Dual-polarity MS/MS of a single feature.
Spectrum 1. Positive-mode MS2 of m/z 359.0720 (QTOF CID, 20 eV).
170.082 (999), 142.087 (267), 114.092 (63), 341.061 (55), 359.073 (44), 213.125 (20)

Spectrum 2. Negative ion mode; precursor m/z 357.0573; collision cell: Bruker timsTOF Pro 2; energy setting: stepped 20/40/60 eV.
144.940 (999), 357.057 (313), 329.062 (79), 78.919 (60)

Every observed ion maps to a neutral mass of 358.0647 from 359.0720 as [M+H]+; 358.0646 from 357.0573 as [M-H]-.
FORMULA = C13H19BrN4O3
FRAGMENTS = from the [M+H]+ precursor, 341.061 C13H18BrN4O2+, 170.082 C8H12NO3+, 142.087 C7H12NO2+, 114.092 C6H12NO+
SMILES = O=C(CN1CCCCC(O)C1=O)NCCn1cc(Br)cn1
